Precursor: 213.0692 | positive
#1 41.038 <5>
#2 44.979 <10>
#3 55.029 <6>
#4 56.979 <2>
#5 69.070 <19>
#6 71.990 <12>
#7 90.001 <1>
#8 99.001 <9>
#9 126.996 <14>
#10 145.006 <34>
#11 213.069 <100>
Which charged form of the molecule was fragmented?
[M+H]+
Monoisotopic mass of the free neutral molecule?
212.0619
Possible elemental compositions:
C9H12N2O2S (-0.1 ppm), C7H14FO4P (+2.6 ppm), C6H10F2N2O4 (+5.0 ppm); 7 CHNOPSFCl formulas within 5 ppm
Determine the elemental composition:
C9H12N2O2S
Structure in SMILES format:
O=C(O)c1csc(NC2CCCC2)n1
Instrument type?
Orbitrap ID-X, MSn scans merged into one pseudo-MS2
Energy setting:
merged NCE 20/40/45/60
